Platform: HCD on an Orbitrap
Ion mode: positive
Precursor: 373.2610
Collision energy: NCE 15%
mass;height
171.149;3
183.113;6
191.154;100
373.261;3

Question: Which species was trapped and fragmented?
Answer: [M+H]+
Question: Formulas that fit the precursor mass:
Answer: C18H33FN4O3 (+0.1 ppm), C19H37N2O3P (-1.2 ppm), C15H34F2N4O4 (-2.9 ppm), C21H32N4O2 (+3.2 ppm), C21H40OS2 (+4.5 ppm); 13 CHNOPSFCl formulas within 5 ppm
Question: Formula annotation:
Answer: C21H32N4O2
Question: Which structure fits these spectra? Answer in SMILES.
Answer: C1CCN(C(=O)CCNC(=O)N2CCN(CCc3ccccc3)CC2)CC1
